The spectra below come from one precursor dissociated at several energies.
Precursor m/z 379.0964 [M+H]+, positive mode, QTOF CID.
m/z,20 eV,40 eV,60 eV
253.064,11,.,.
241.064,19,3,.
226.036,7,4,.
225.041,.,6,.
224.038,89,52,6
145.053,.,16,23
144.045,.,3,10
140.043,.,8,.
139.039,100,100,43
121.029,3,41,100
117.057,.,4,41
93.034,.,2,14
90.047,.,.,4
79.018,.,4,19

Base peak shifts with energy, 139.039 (C7H7O3+) first, then 121.029 (C7H5O2+) at the top of the ramp.
1. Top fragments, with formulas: 253.064 C11H13N2O3S+, 241.064 C10H13N2O3S+, 224.038 C10H10NO3S+, 145.053 C9H7NO+, 139.039 C7H7O3+, 121.029 C7H5O2+, 117.057 C8H7N+, 93.034 C6H5O+
2. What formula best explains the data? C17H18N2O6S
3. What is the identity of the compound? 5-{[(1-methanesulfonyl-2,3-dihydro-1H-indol-5-yl)formamido]methyl}-2-methylfuran-3-carboxylic acid
4. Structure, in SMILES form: Cc1oc(CNC(=O)c2ccc3c(c2)CCN3S(C)(=O)=O)cc1C(=O)O
